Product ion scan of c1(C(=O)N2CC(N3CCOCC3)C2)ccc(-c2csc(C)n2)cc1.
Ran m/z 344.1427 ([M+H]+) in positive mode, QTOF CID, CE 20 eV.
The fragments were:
{126.092, 57}
{144.103, 3}
{202.033, 100}
{204.030, 5}
{344.143, 53}
CCS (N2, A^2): 190.3
